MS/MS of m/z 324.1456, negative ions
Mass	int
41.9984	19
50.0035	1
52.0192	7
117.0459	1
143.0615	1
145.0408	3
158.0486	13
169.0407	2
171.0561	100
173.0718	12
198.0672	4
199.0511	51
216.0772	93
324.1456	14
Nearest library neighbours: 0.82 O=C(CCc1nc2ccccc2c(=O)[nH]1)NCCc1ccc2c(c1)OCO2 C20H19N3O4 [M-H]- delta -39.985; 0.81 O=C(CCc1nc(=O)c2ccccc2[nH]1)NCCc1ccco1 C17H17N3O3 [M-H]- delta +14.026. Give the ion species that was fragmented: [M-H]-. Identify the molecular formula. C17H19N5O2. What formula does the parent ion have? C17H18N5O2-. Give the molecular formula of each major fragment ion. 216.0772 C11H10N3O2-, 199.0511 C11H7N2O2-, 171.0561 C10H7N2O-, 158.0486 C9H6N2O-, 41.9984 CNO-. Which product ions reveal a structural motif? 41.9984 = cyanate. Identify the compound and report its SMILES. Cc1n[nH]c(C)c1CNC(=O)CCc1nc(=O)c2ccccc2[nH]1. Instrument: Orbitrap ID-X, MSn scans merged into one pseudo-MS2. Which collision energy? NCE 20/30/40/60 merged.
